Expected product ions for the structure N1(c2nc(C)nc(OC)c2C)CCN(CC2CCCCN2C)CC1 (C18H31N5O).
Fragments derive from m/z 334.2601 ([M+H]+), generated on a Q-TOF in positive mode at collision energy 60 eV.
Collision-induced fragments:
70.0664 3 <C4H8N+>,
79.0546 4 <C6H7+>,
81.0704 2 <C6H9+>,
82.0658 4 <C5H8N+>,
84.0819 12 <C5H10N+>,
98.0973 11 <C6H12N+>,
110.0971 3 <C7H12N+>,
112.1127 100 <C7H14N+>
Collision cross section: 185.7
